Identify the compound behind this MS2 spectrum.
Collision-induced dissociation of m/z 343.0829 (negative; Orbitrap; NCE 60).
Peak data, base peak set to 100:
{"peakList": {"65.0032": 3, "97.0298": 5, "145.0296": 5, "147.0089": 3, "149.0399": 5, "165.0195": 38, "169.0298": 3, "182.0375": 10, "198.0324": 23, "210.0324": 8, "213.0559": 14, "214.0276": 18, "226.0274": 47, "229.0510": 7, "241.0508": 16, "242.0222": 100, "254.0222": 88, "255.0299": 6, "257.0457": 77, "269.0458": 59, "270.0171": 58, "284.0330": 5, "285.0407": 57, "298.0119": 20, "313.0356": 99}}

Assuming [M-H]-, what neutral mass results? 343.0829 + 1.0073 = 344.0902 Da.
Got 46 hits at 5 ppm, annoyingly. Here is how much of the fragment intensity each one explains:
C13H13N8O2P +0.8 ppm, 78%
C18H16O7 +1.7 ppm, 100%
C10H17F5O7 +2.1 ppm, 83%
C16H18F2O4S +2.3 ppm, 90%
C12H23ClFN2O2PS +3.3 ppm, 79%
Formula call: C18H16O7 | +1.7 ppm | RDBE 11
Consistent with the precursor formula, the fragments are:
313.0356 C16H9O7-, loss of C2H6
285.0407 C15H9O6-, loss of C3H6O
284.0330 C15H8O6-, loss of C3H7O
269.0458 C15H9O5-, loss of C3H6O2 (methyl acetate or propionic acid)
169.0298 C11H5O2-, loss of C7H10O5
145.0296 C9H5O2-, loss of C9H10O5
Best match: Ayanin (C18H16O7), SMILES O(C)c1c(-c2ccc(OC)c(O)c2)oc2cc(OC)cc(O)c2c1=O
Identify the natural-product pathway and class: Shikimates and Phenylpropanoids; Flavonoids; Flavonols
Reported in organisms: Melicope semecarpifolia, Kaempferia parviflora and 5 more
